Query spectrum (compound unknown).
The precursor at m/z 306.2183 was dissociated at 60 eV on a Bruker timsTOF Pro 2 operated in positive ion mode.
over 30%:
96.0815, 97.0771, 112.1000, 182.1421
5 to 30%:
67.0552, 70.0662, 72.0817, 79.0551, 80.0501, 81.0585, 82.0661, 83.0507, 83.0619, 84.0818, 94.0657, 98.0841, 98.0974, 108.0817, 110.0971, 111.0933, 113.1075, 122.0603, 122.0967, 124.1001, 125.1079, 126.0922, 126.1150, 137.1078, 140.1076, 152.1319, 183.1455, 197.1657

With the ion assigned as [M+H]+, the free molecule has mass 306.2183 - 1.0073 = 305.2110.
My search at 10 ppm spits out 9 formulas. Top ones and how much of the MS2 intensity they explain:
C10H27N9S 0.0 ppm, 86%
C14H28FN3O3 -1.5 ppm, 82%
C17H27N3O2 +2.3 ppm, 92%
C10H24FN9O +7.3 ppm, 90%
C12H25F2N7 -9.6 ppm, 86%
Assigned: C17H27N3O2; ppm error +2.3; rings + double bonds 6.
Working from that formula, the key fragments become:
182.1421 C10H18N2O+, loss of C7H10NO
140.1076 C8H14NO+, loss of C9H14N2O
125.1079 C7H13N2+, loss of C10H15NO2
124.1001 C7H12N2+, loss of C10H16NO2
112.1000 C6H12N2+, loss of C11H16NO2
111.0933 C6H11N2+, loss of C11H17NO2
97.0771 C5H9N2+, loss of C12H19NO2
96.0815 C6H10N+, loss of C11H18N2O2
84.0818 C5H10N+, loss of C12H18N2O2
Substructure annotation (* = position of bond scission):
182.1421 *N1CCN(C2CCOCC2)CC1C
112.1000 *CN1CCN(*)CC1C
111.0933 *CN1CCN(*)CC1C
97.0771 *N1CCN(*)C(C)C1
Pretty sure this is CC1CN(C2CCOCC2)CCN1Cc1ncc(C2CC2)o1 - formula checks out as C17H27N3O2.
